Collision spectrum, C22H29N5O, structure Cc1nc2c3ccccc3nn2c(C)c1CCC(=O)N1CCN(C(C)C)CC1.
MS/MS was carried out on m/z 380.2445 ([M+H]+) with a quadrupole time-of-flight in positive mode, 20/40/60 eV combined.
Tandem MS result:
strong (>30%): 210.1030 [C13H12N3+] 380.2450 [C22H30N5O+]
medium (5-30%): 87.0921 [C4H11N2+] 252.1133 [C15H14N3O+] 254.1289 [C15H16N3O+] 338.1973 [C19H24N5O+]
Ion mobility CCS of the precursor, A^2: 193.1
